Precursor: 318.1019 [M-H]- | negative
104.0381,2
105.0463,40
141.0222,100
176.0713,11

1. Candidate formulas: C16H18ClN3O2 (+1.3 ppm), C13H22Cl2F3N (+3.2 ppm), C9H20F3N5S2 (-6.4 ppm); 55 CHNOPSFCl formulas within 10 ppm
2. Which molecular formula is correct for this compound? C16H18ClN3O2
3. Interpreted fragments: 176.0713 C10H10NO2-; 141.0222 C6H6ClN2-; 105.0463 C6H5N2-
4. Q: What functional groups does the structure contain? alcohol, urea, benzene ring, pyridine, aryl chloride
5. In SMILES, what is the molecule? c1(Cl)c(NC(=O)NC(CO)Cc2ccccc2)ccnc1C
6. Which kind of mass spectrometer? Bruker timsTOF Pro 2
7. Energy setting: stepped 20/40/60 eV
8. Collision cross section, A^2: 187.4
